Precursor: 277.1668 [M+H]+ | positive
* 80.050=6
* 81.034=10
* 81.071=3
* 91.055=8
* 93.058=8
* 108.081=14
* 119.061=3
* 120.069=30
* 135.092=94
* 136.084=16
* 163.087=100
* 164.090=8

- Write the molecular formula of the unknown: C14H20N4O2
- Which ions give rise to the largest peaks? 163.087 C9H11N2O+, 135.092 C8H11N2+, 120.069 C7H8N2+
- Compute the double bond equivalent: 7
- Any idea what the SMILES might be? CCc1ncnc(CC)c1C(=O)NCC1CNC(=O)C1
- MS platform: Bruker timsTOF Pro 2
- Collision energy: 40 eV
- CCS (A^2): 164.1
